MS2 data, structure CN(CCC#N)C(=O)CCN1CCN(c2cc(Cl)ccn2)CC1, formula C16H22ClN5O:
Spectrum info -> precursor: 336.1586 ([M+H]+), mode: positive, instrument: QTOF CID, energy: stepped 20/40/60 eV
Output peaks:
BIG PEAKS (30-100%)	155.0378, 181.0536, 210.0801, 336.1594
MID-SIZE PEAKS (5-30%)	111.9954, 129.0223, 153.0220
SMALL PEAKS (0-5%)	166.0299
Collision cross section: 180.9
